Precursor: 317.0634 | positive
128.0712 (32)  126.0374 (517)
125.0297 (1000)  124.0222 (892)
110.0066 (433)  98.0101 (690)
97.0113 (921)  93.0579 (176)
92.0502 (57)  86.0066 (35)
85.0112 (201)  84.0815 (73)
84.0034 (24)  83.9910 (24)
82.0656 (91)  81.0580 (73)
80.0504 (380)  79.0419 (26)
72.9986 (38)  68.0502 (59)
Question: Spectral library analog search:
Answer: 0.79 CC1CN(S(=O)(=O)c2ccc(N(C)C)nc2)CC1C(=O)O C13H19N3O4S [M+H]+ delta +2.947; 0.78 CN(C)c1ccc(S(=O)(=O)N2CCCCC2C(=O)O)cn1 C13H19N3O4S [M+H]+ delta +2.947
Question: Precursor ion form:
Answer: [M+H]+
Question: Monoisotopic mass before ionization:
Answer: 316.0551
Question: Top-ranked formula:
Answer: C12H16N2O4S2
Question: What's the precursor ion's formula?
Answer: C12H17N2O4S2+
Question: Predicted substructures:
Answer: carboxylic acid, sulfonamide, piperidine, thiazole
Question: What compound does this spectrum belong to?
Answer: 1-[(2-cyclopropyl-1,3-thiazol-5-yl)sulfonyl]piperidine-3-carboxylic acid
Question: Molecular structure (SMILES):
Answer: O=C(O)C1CCCN(S(=O)(=O)c2cnc(C3CC3)s2)C1
Question: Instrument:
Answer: Bruker timsTOF Pro 2
Question: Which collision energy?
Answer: 60 eV
Question: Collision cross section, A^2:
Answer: 166.9
